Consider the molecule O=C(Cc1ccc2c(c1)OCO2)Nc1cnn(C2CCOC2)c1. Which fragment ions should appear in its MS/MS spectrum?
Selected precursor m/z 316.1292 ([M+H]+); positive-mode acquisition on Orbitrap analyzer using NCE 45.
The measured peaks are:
316.129:10 246.087:32 154.097:16 135.044:100 84.055:63 71.049:83 43.054:16 41.039:12
